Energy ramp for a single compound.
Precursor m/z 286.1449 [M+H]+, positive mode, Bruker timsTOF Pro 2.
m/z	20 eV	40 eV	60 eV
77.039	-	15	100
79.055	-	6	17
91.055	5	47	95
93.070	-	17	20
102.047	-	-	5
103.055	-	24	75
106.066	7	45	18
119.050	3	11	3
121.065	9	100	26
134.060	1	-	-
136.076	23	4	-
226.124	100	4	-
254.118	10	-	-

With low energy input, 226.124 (C15H16NO+) is the prominent product ion; with high energy input, 77.039 (C6H5+) is.
Q: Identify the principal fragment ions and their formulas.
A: 254.118 C16H16NO2+; 226.124 C15H16NO+; 136.076 C8H10NO+; 121.065 C8H9O+; 119.050 C8H7O+; 106.066 C7H8N+; 103.055 C8H7+; 93.070 C7H9+
Q: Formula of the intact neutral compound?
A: C17H19NO3
Q: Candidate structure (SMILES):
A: COC(C(=O)NCCc1ccccc1O)c1ccccc1
Q: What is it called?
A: N-[2-(2-hydroxyphenyl)ethyl]-2-methoxy-2-phenylacetamide
